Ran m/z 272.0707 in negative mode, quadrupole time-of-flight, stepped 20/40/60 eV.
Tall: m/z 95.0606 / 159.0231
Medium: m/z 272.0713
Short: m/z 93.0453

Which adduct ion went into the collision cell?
[M-H]-
Formulas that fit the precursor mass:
C9H17ClFNO5 (+0.2 ppm), C10H15N3O4S (-1.3 ppm), C10H12F5NO2 (-3.1 ppm), C11H16FN3S2 (+3.7 ppm), C11H16NO5P (+5.0 ppm); 35 CHNOPSFCl formulas within 10 ppm
What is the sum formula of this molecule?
C10H15N3O4S
Looking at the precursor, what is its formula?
C10H14N3O4S-
What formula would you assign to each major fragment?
159.0231 C5H7N2O2S-, 95.0606 C5H7N2-
Tentative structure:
Cc1c(S(=O)(=O)N2CCCC2C(=O)O)cnn1C
Compound:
1-[(1,5-dimethyl-1H-pyrazol-4-yl)sulfonyl]pyrrolidine-2-carboxylic acid
